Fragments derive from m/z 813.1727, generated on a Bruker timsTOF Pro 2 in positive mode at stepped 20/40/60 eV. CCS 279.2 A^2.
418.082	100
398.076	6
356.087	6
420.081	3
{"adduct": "[2M+Na]+", "formula": "C18H16F3N3O2S", "precursor_ion": "C36H32F6N6NaO4S2+"}
